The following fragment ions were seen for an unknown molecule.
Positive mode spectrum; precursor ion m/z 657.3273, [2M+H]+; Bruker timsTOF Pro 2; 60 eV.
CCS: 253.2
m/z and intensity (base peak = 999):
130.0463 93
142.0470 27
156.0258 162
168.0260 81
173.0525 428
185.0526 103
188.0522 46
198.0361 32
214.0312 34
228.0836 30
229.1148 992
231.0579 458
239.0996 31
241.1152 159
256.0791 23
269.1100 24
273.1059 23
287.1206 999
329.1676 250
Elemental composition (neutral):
C16H22F2N2O3
Candidate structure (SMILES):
CC(C)CNC(=O)c1cc(F)c(NC(=O)COC(C)C)c(F)c1
